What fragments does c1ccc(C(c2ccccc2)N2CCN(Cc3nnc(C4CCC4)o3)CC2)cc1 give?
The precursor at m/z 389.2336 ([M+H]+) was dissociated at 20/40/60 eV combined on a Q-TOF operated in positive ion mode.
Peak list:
152.0628   14
165.0708   13 (C13H9+)
167.0864   100 (C13H11+)
Ion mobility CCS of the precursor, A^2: 196.5
